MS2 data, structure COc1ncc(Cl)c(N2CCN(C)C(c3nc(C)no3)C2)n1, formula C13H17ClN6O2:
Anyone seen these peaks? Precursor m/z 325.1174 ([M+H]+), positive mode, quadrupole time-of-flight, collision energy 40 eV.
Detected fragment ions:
82.066/65
160.028/51
172.028/37
184.028/37
186.044/28
210.044/21
226.062/38
241.086/100
